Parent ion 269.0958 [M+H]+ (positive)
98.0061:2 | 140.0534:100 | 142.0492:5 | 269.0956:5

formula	C12H16N2O3S
fragments	140.0534 C7H10NS+
name	2-{[2-(1,3-thiazol-2-yl)butan-2-yl]carbamoyl}cyclopropane-1-carboxylic acid
smiles	CCC(C)(NC(=O)C1CC1C(=O)O)c1nccs1
instrument	Bruker timsTOF Pro 2
collision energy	20 eV
ccs	162.2
